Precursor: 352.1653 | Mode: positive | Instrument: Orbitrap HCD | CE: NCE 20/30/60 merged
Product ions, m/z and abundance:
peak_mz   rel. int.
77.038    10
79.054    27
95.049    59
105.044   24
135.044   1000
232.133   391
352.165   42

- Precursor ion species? [M+H]+
- What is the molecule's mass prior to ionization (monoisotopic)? 351.1583
- Assign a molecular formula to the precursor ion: C20H22N3O3+
- Which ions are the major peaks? 232.133 C14H18NO2+; 135.044 C8H7O2+; 95.049 C6H7O+
- Formula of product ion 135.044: C8H7O2+
- Seeing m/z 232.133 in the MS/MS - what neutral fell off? C6H4N2O
- Key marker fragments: 135.044 = methylenedioxybenzyl or methoxybenzoyl
- Which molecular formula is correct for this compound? C20H21N3O3
- Degree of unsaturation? 12
- What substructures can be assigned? amide; methoxy; nitrile; benzene ring; pyridine; piperidine
- What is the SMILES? COc1ccccc1C(=O)N1CCCC(COc2cc(C#N)ccn2)C1
